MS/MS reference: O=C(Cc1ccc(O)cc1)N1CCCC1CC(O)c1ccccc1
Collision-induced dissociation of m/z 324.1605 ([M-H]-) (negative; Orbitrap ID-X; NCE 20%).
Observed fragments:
[107.0498, 3] "C7H7O-"
[133.0291, 5] "C8H5O2-"
[218.1182, 27] "C13H16NO2-"
[324.1603, 100] "C20H22NO3-"
